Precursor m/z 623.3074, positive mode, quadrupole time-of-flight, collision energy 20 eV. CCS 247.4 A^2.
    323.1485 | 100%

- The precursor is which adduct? [2M+Na]+
- neutral_monoisotopic_mass: 300.1586
- Formula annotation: C16H20N4O2
- Proposed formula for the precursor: C32H40N8NaO4+
